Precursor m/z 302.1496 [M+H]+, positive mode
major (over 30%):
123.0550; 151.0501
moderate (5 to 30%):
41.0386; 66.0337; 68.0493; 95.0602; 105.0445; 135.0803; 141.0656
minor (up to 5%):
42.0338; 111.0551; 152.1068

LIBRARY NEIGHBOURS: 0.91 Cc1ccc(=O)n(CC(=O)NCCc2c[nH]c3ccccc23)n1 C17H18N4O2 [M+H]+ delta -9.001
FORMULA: C16H19N3O3
GROUPS: amide; methoxy; benzene ring
SMILES: COc1ccc(CCNC(=O)Cn2nc(C)ccc2=O)cc1
INSTRUMENT: Orbitrap ID-X, MSn scans merged into one pseudo-MS2
COLLISION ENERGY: NCE 15/20/40/60 merged
